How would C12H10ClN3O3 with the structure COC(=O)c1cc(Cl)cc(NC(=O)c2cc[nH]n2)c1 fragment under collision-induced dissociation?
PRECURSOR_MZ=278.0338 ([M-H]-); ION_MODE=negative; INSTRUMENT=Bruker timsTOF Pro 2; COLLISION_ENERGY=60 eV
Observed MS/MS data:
strong (>30%): 67.0307 89.0261 125.0042
medium (5-30%): 89.0300 149.0026 149.0050 184.0192 208.0181
weak (<5%): 68.0253 168.9944
